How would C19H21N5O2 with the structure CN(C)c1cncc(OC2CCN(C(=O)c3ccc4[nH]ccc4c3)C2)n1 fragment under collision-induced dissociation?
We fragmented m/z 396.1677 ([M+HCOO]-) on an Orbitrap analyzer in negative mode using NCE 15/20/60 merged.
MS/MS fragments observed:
44.998 Th, 18
61.988 Th, 10
115.042 Th, 4 [C8H5N-]
116.050 Th, 2 [C8H6N-]
123.043 Th, 3 [C5H5N3O-]
138.066 Th, 62 [C6H8N3O-]
211.087 Th, 45 [C13H11N2O-]
350.162 Th, 100
